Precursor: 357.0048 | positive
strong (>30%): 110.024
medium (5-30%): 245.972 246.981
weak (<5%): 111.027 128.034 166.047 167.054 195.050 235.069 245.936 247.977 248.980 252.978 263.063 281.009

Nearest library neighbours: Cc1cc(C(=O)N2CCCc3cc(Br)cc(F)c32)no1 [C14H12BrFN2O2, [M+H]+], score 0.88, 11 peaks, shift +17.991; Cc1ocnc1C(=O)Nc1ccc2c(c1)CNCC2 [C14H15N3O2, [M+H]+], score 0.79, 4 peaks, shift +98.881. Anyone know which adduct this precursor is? [M+H]+. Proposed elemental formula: C14H11BrF2N2O2. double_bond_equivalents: 9. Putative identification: 5-bromo-6,8-difluoro-1-(5-methyl-1,2-oxazole-3-carbonyl)-1,2,3,4-tetrahydroquinoline. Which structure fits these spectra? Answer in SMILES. Cc1cc(C(=O)N2CCCc3c(Br)c(F)cc(F)c32)no1. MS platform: Bruker timsTOF Pro 2. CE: 40 eV. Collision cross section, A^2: 164.2.
